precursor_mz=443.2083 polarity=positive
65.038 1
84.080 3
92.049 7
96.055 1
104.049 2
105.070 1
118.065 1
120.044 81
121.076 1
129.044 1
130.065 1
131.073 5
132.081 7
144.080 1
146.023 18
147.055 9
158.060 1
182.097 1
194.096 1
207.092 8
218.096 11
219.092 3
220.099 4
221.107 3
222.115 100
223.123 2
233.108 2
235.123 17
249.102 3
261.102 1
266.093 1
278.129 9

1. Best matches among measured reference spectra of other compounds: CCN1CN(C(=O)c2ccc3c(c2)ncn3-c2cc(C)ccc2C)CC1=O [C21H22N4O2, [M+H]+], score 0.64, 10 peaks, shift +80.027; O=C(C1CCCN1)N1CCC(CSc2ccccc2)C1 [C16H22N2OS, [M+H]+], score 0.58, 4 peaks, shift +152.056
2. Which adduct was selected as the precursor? [M+H]+
3. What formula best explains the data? C26H26N4O3
4. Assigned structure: CCOC(=O)c1ccccc1NC(=O)NCC(c1cccnc1)c1cn(C)c2ccccc12
5. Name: ETHYL 2-({[2-(1-METHYL-1H-INDOL-3-YL)-2-(PYRIDIN-3-YL)ETHYL]CARBAMOYL}AMINO)BENZOATE
6. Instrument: Orbitrap ID-X
7. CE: NCE 60
